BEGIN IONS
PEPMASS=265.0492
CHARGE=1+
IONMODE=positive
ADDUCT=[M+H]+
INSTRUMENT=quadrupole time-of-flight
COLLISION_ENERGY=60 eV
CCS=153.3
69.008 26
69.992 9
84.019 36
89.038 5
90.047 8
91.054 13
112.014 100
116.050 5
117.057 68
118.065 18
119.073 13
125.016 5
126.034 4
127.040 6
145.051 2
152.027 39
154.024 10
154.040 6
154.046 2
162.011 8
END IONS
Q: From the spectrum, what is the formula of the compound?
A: C11H9ClN4O2
Q: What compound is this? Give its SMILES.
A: c12c(Cl)cccc1N(C(=O)c1nc(=O)[nH][nH]1)CC2
